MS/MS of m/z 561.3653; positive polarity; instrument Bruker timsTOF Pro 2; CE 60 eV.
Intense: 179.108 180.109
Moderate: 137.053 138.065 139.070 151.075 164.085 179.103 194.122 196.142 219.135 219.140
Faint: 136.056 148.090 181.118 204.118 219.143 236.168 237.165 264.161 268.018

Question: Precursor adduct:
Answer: [2M+H]+
Question: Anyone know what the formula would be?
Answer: C15H24N2O3
Question: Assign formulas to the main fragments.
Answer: 219.140 C14H19O2+, 179.108 C11H15O2+, 151.075 C9H11O2+
Question: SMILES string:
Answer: COc1ccc(CC(C)NC(=O)C(C)(C)N)cc1OC
